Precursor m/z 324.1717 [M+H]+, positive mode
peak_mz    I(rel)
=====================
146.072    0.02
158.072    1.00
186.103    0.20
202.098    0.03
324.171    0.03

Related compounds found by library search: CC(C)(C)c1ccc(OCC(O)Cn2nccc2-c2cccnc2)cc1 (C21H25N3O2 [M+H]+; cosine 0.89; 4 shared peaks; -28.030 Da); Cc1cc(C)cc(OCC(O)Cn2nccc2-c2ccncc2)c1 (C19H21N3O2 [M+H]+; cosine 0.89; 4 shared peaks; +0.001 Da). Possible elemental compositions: C11H23ClFN7O (+2.3 ppm), C9H22FN9OS (-2.4 ppm), C19H21N3O2 (+3.2 ppm), C14H22ClN7 (+5.9 ppm), C14H21F4N3O (+7.3 ppm); 27 CHNOPSFCl formulas within 10 ppm. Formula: C19H21N3O2. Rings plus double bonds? 11. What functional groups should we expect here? alcohol; benzene ring; pyridine; pyrazole. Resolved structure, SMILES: c1(C)ccc(C)cc1OCC(O)Cn1nccc1-c1ccncc1. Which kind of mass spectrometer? Bruker timsTOF Pro 2. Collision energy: 40 eV.
